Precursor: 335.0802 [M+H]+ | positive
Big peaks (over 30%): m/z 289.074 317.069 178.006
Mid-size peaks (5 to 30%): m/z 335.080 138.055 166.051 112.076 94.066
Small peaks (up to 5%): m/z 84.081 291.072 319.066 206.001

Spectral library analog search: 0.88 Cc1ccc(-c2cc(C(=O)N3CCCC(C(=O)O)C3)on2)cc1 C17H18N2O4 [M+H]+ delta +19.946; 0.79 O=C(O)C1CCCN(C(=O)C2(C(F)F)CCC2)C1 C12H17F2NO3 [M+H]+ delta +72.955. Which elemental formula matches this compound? C16H15ClN2O4. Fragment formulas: 317.069 C16H14ClN2O3+; 289.074 C15H14ClN2O2+; 178.006 C9H5ClNO+; 138.055 C7H8NO2+; 112.076 C6H10NO+. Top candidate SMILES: O=C(O)C1CCCN(C(=O)c2cc(-c3cccc(Cl)c3)no2)C1. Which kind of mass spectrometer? Bruker timsTOF Pro 2. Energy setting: 20 eV. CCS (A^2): 179.7.
